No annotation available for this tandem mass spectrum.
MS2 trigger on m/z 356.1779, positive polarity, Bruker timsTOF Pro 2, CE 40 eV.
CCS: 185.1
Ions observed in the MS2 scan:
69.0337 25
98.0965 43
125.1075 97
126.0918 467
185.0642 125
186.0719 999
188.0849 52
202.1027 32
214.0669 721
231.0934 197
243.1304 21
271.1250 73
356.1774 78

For [M+H]+ the neutral molecule weighs 356.1779 - 1.0073 = 355.1706.
Taking C20H22FN3O2 from the 47 candidates at 10 ppm (+2.9 ppm error, RDBE 11).
Interpretation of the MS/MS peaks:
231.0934 C13H12FN2O+, loss of C7H11NO
214.0669 C13H9FNO+, loss of C7H14N2O
186.0719 C12H9FN+, loss of C8H14N2O2
185.0642 C12H8FN+, loss of C8H15N2O2
126.0918 C7H12NO+, loss of C13H11FN2O
Putative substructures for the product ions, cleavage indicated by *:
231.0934 *NC(=O)c1cc(C2CC2)nc2ccc(F)cc12
214.0669 *C(=O)c1cc(C2CC2)nc2ccc(F)cc12
186.0719 *c1cc(C2CC2)nc2ccc(F)cc12
185.0642 *c1cc(C2CC2)nc2ccc(F)cc12
The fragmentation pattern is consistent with CC(CN1CCCC1=O)NC(=O)c1cc(C2CC2)nc2ccc(F)cc12, formula C20H22FN3O2.
